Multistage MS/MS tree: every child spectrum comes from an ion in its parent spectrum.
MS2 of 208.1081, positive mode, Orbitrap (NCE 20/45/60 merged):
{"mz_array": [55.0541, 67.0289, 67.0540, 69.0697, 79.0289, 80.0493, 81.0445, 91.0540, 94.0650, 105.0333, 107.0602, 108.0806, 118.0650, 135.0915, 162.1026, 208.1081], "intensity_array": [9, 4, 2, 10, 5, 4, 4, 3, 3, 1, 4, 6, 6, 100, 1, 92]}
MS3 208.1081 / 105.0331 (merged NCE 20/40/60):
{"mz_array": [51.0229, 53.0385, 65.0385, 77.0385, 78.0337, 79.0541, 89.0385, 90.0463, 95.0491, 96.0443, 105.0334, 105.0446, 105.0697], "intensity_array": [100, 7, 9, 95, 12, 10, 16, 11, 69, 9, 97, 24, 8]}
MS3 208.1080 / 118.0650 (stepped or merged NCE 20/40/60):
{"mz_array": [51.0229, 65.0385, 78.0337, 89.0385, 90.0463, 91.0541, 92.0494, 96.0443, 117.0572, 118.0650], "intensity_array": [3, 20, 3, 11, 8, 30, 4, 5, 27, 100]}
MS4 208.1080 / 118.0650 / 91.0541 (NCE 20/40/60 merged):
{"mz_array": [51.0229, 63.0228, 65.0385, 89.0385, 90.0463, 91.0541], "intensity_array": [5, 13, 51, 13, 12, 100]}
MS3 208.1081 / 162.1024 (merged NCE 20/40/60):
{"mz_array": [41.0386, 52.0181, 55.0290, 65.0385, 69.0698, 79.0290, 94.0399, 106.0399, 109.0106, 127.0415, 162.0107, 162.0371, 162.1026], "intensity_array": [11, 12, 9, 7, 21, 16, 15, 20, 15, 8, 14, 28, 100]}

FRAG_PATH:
C10H14N3O2+, minus CH2O2 gives C9H12N3+
{"adduct": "[M+H]+", "formula": "C10H13N3O2", "name": "6-(piperidin-1-yl)pyrimidine-4-carboxylic acid", "smiles": "c1nc(C(=O)O)cc(N2CCCCC2)n1"}
